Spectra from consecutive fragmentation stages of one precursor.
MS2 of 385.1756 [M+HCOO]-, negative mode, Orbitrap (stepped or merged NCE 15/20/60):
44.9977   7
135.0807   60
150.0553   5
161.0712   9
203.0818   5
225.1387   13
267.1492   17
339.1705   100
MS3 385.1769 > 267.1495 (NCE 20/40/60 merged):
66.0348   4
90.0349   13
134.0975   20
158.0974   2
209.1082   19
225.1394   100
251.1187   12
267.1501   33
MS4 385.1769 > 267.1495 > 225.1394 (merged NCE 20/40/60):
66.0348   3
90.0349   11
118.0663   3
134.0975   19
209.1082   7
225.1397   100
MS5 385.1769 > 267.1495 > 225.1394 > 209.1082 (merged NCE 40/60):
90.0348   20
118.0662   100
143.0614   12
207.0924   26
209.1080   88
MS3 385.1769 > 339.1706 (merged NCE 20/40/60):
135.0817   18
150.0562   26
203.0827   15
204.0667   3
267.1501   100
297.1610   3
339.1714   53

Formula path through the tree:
C21H25N2O5- -(C4H6O4)-> C17H19N2O- -(C2H2O)-> C15H17N2- -(CH4)-> C14H13N2-
C21H25N2O5- -(CH2O2)-> C20H23N2O3-
Formula	C20H24N2O3
Smiles	CC(=O)Nc1cccc(NC(=O)C(C)Oc2ccc(C(C)C)cc2)c1
